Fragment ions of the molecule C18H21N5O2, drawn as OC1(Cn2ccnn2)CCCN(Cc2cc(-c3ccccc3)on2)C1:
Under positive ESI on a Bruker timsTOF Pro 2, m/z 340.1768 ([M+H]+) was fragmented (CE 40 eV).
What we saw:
#Product m/z  I(rel) %  label
77.039  16  C6H5+
96.081  55  C6H10N+
98.060  24  C5H8NO+
103.055  27
105.034  52
108.081  17  C7H10N+
109.089  42  C7H11N+
126.092  100  C7H12NO+
130.066  29  C9H8N+
147.092  24  C9H11N2+
158.061  21  C10H8NO+
253.134  74  C16H17N2O+
CCS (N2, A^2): 183.9
